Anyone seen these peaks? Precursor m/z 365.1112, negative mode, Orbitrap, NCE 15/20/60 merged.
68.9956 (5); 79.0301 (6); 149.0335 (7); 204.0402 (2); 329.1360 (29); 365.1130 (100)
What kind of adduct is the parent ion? [M+Cl]-. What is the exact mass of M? 330.1416. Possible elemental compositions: C13H17F3N6O (+0.6 ppm), C12H24F2N2O4S (-2.1 ppm), C14H22N2O7 (-2.7 ppm), C26H18 (+2.9 ppm); 31 CHNOPSFCl formulas within 5 ppm. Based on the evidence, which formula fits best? C13H17F3N6O. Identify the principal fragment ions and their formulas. 149.0335 C5H4F3N2-, 79.0301 C4H3N2-, 68.9956 CF3-. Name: 3-(3-ethyl-1-methyl-1H-pyrazol-4-yl)-1-{[1-methyl-3-(trifluoromethyl)-1H-pyrazol-5-yl]methyl}urea. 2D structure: CCc1nn(C)cc1NC(=O)NCc1cc(C(F)(F)F)nn1C.
